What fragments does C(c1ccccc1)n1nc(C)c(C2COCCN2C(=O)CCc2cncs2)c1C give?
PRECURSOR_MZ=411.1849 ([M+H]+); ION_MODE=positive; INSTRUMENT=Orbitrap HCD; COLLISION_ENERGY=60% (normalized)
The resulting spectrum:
65.0383:4 86.0597:10[C4H8NO+] 91.0539:100[C7H7+] 140.0162:2[C6H6NOS+]
